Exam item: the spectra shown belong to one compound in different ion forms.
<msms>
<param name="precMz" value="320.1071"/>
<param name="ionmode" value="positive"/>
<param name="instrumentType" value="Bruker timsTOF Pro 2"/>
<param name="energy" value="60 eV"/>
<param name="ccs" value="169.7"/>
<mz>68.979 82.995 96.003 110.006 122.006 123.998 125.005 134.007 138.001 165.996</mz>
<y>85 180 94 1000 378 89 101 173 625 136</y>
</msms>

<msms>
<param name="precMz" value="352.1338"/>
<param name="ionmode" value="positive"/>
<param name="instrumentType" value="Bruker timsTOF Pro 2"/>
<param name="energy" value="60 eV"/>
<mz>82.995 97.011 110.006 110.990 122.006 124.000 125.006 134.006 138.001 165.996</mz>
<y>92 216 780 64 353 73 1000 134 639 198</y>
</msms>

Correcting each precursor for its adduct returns 351.1260 from 320.1071 as [M+H-CH3OH]+, 351.1265 from 352.1338 as [M+H]+.
Which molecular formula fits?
C16H21N3O4S
Annotate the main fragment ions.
from the [M+H-CH3OH]+ precursor, 138.001 C6H4NOS+; 134.007 C7H4NS+; 122.006 C6H4NS+; 110.006 C5H4NS+; 82.995 C4H3S+
Propose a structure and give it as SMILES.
C1COCC(c2nnc(C(C)C)o2)N1C(=O)c1sccc1COC
